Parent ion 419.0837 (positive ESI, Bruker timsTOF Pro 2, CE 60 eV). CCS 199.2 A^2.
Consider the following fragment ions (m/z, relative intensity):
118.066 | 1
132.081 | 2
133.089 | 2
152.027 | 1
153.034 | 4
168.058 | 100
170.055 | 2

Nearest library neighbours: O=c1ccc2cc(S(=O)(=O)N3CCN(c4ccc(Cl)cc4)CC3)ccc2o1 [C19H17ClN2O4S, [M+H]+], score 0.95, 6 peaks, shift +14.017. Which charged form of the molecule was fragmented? [M+H]+. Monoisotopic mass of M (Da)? 418.0754. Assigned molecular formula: C20H19ClN2O4S. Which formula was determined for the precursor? C20H20ClN2O4S+. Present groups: aniline nitrogen, sulfonamide, benzene ring, piperazine, aryl chloride. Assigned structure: c1cc(S(=O)(=O)N2CCN(c3ccc(C)c(Cl)c3)CC2)cc2ccc(=O)oc12.
